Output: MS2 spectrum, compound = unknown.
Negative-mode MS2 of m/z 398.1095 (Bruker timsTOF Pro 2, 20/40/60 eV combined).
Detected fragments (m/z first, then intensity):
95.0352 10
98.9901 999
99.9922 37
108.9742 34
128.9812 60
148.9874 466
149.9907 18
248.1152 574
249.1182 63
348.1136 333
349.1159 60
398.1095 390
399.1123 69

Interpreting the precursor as [M-H]- gives M = 398.1095 + 1.0073, i.e. 399.1168 Da.
formula_candidates=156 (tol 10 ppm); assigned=C16H19F2N5O3S; error=-2.2 ppm; rdbe=9
Going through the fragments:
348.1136 C15H18N5O3S-, loss of CF2
248.1152 C11H14N5O2-, loss of C5H4F2OS
148.9874 C5H3F2OS-, loss of C11H15N5O2
128.9812 C5H2FOS-, loss of C11H16FN5O2
108.9742 C5HOS-, loss of C11H17F2N5O2
With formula C16H19F2N5O3S, the structure that explains the spectrum is O=C(Nc1ncn(CC(=O)N2CCCCCC2)n1)c1sccc1OC(F)F.
